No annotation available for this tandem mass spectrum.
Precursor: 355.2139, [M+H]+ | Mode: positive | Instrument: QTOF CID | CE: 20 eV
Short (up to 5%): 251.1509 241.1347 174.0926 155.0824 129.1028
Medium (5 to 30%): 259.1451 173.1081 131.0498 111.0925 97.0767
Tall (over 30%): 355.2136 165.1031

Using [M+H]+, the arithmetic 355.2139 - 1.0073 gives 354.2066 Da for M.
A 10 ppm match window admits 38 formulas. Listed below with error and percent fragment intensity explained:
C17H27FN4O3 -0.3 ppm, 81%
C18H31N2O3P -1.7 ppm, 81%
C20H26N4O2 +3.0 ppm, 97%
C17H30N4O2S -6.6 ppm, 81%
Best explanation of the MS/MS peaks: C20H26N4O2 (+3.0 ppm, RDBE 10).
Can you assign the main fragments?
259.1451 C15H19N2O2+, loss of C5H8N2
173.1081 C11H13N2+, loss of C9H14N2O2
165.1031 C9H13N2O+, loss of C11H14N2O
111.0925 C6H11N2+, loss of C14H16N2O2
97.0767 C5H9N2+, loss of C15H18N2O2
Thus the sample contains 1-[3-(3,5-dimethyl-1H-pyrazol-1-yl)butanoyl]-7-phenyl-1,4-diazepan-5-one (C20H26N4O2), drawn as Cc1cc(C)n(C(C)CC(=O)N2CCNC(=O)CC2c2ccccc2)n1.
